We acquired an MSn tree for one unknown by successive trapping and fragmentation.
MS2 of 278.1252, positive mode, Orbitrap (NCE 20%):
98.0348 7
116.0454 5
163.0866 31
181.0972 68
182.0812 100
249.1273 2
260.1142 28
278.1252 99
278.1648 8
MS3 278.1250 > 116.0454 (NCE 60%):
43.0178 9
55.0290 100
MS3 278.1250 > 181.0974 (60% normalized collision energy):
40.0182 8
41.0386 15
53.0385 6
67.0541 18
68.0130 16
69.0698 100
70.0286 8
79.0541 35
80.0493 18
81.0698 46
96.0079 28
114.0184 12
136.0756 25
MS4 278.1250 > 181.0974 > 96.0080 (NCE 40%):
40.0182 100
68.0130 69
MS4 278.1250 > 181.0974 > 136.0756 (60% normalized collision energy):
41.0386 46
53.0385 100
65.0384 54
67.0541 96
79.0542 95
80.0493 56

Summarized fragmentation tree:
C12H16N5O3+ -(C3H3N3O)-> C9H13N2O2+ -(C5H11N)-> C4H2NO2+
C12H16N5O3+ -(C3H3N3O)-> C9H13N2O2+ -(CH3NO)-> C8H10NO+
1. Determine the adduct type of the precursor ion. [M+H]+
2. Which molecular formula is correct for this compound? C12H15N5O3
3. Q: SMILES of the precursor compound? o1cc(C(=O)NCc2nc(=O)[nH][nH]2)nc1C1CCCC1
